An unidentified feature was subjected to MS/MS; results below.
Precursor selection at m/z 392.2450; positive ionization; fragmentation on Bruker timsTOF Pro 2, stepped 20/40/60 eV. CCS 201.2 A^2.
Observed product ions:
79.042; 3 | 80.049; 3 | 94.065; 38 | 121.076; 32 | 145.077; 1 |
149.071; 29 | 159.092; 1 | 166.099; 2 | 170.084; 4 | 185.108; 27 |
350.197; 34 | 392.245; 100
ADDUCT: [M+H]+
FORMULA: C23H29N5O
NAME: N,N-dimethyl-4-{3-[1-(propan-2-yl)-1H-1,3-benzodiazol-2-yl]piperidine-1-carbonyl}pyridin-2-amine
SMILES: CC(C)n1c(C2CCCN(C(=O)c3ccnc(N(C)C)c3)C2)nc2ccccc21
